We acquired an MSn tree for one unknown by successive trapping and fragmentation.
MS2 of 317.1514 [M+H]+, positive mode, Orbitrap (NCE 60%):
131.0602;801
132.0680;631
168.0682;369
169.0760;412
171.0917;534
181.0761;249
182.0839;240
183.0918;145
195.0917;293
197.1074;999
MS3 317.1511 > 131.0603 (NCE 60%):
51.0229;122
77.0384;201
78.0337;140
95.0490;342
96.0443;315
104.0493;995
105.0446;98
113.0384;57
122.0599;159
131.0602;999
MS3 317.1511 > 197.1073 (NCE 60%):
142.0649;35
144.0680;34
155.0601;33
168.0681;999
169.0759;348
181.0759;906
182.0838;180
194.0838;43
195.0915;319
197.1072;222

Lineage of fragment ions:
C18H17N6+ -(C10H10N4)-> C8H7N2+
C18H17N6+ -(C5H4N4)-> C13H13N2+
Q: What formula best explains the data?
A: C18H16N6
Q: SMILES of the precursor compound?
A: N#Cc1ccnc(N2CCC(c3ccc4cccnc4n3)CC2)n1
